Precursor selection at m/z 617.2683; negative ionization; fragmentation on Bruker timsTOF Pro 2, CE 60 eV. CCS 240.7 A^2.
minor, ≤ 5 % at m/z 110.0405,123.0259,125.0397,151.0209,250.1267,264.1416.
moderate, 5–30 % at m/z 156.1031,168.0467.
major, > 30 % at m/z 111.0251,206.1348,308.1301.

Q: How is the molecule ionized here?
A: [2M-H]-
Q: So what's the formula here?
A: C16H20FNO4
Q: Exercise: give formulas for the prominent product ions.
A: 308.1301 C16H19FNO4-, 206.1348 C13H17FN-, 168.0467 C8H7FNO2-, 156.1031 C8H14NO2-, 111.0251 C6H4FO-
Q: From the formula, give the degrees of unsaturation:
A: 7
Q: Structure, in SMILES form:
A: O=C(O)CC1CCCN(C(=O)COc2cccc(F)c2)CC1
Q: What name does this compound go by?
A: 2-{1-[2-(3-fluorophenoxy)acetyl]azepan-4-yl}acetic acid
